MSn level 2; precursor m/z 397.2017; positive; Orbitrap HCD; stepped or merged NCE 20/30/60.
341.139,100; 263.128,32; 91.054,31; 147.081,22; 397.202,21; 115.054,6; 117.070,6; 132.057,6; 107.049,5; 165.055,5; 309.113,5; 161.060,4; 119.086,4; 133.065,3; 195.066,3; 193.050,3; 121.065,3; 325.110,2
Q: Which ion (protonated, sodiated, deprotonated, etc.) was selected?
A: [M+H]+
Q: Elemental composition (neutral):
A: C24H28O5
Q: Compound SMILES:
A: c1(OC)c(CC=C(C)C)c(OC)cc(OC)c1C(=O)C=Cc1ccc(OC)cc1
